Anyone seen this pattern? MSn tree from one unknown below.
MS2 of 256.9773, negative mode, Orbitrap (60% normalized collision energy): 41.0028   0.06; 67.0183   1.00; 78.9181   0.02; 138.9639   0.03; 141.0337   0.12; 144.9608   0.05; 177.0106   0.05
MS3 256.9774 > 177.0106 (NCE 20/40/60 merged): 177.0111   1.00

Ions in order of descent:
C11H7Cl2O3- -(CHClO2)-> C10H6ClO-
Name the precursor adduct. [M-H]-. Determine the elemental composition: C11H8Cl2O3. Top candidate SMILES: Clc1cc(C(=O)C2CC2C(=O)O)ccc1Cl.
